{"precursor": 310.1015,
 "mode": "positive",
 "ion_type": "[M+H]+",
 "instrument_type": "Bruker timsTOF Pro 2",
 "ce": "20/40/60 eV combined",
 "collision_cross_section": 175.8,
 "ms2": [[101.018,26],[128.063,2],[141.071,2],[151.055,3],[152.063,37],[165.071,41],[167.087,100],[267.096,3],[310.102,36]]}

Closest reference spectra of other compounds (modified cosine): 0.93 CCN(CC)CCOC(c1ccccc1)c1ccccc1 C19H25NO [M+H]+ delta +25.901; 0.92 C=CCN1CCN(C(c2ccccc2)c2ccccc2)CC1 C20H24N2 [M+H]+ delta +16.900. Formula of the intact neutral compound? C17H15N3OS. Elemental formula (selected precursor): C17H16N3OS+. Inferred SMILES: Cc1nnsc1C(=O)NC(c1ccccc1)c1ccccc1.
